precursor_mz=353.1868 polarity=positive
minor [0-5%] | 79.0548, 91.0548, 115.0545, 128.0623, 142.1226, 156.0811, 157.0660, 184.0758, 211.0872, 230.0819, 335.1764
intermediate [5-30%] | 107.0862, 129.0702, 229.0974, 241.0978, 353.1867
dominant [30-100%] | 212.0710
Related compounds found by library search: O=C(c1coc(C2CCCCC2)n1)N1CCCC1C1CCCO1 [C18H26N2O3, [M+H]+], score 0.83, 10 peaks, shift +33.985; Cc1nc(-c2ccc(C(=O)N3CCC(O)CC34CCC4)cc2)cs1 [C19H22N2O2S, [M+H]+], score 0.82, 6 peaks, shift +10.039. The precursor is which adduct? [M+H]+. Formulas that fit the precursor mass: C14H30ClN4O2P (+0.1 ppm), C21H24N2O3 (+2.4 ppm), C11H22F2N8O3 (+3.5 ppm), C21H27ClF2 (+7.4 ppm), C15H29ClN2O5 (+8.6 ppm); 48 CHNOPSFCl formulas within 10 ppm. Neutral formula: C21H24N2O3. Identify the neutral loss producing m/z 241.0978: C7H12O. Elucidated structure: Cc1[nH]c(=O)c(C(=O)NCCC2CC3CCC2O3)cc1-c1ccccc1. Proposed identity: 6-methyl-N-(2-{7-oxabicyclo[2.2.1]heptan-2-yl}ethyl)-2-oxo-5-phenyl-1,2-dihydropyridine-3-carboxamide. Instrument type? Bruker timsTOF Pro 2. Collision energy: 20/40/60 eV combined. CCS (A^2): 184.2.
